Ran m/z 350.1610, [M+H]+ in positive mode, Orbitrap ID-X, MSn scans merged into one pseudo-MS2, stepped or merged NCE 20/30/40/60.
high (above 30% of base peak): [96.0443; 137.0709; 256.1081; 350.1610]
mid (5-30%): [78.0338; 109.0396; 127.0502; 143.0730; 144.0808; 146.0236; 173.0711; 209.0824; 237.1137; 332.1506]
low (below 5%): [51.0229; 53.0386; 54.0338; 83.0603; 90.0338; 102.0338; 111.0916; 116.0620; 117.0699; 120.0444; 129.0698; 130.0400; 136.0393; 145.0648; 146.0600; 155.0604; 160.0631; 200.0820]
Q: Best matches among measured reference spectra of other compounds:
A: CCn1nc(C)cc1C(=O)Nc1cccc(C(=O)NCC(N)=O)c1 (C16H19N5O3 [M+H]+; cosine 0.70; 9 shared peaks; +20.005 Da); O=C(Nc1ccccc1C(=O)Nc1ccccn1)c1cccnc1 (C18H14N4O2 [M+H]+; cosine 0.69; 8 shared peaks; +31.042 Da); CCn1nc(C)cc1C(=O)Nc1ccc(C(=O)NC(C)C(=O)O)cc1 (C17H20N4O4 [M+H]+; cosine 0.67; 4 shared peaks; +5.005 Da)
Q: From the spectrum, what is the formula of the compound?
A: C19H19N5O2
Q: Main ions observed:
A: 332.1506 C19H18N5O+; 256.1081 C14H14N3O2+; 209.0824 C12H9N4+; 146.0236 C8H4NO2+; 137.0709 C7H9N2O+; 109.0396 C5H5N2O+; 78.0338 C5H4N+
Q: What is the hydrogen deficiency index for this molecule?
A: 13
Q: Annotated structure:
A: CCn1nc(C)cc1C(=O)Nc1cccc(C(=O)Nc2ccccn2)c1
